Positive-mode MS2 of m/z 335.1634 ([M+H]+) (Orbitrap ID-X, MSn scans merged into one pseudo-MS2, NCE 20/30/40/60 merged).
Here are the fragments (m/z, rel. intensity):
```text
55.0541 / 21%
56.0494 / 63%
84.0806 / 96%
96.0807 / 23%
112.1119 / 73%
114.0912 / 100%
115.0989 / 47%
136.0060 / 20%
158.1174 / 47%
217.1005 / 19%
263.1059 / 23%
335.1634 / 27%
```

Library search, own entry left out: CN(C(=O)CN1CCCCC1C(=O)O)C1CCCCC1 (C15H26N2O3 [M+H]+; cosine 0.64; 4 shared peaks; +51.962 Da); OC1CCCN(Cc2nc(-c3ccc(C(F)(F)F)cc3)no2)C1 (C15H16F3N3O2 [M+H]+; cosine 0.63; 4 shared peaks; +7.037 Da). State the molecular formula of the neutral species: C14H26N2O5S. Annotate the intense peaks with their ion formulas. 115.0989 C6H13NO+, 114.0912 C6H12NO+, 112.1119 C7H14N+, 84.0806 C5H10N+, 56.0494 C3H6N+. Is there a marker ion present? 84.0806 = tetrahydropyridinium (piperidine type). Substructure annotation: carboxylic acid, sulfonamide, piperidine, morpholine. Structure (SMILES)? CC1(C)CCN(S(=O)(=O)N2CCOC(C)(C)C2)C(C(=O)O)C1.
